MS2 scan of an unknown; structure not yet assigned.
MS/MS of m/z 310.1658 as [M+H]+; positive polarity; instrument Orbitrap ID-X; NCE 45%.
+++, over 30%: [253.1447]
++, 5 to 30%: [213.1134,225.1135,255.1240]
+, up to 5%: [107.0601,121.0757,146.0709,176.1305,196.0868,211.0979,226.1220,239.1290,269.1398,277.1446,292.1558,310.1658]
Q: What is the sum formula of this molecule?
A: C17H19N5O
Q: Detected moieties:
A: pyridine, pyrimidine
Q: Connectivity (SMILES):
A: CC1=NOC(CNc2nc(-c3cccnc3)nc3c2CCC3)C1
